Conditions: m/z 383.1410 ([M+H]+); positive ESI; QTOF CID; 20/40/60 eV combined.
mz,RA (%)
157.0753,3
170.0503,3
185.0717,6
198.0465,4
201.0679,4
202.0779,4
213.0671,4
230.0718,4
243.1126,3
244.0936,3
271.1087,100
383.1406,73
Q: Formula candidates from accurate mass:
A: C14H25ClFN4O3P (+0.1 ppm), C21H19FN2O4 (+2.2 ppm), C26H19FO2 (-8.3 ppm), C14H24FN2O7P (+8.4 ppm), C9H16F6N8O2 (+9.6 ppm); 131 CHNOPSFCl formulas within 10 ppm
Q: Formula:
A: C21H19FN2O4
Q: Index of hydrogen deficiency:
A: 13
Q: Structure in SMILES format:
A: O=c1ccc(-c2ccc3c(c2)OCCCO3)nn1CCOc1ccc(F)cc1
Q: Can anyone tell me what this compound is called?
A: 6-(3,4-dihydro-2H-1,5-benzodioxepin-7-yl)-2-[2-(4-fluorophenoxy)ethyl]-2,3-dihydropyridazin-3-one
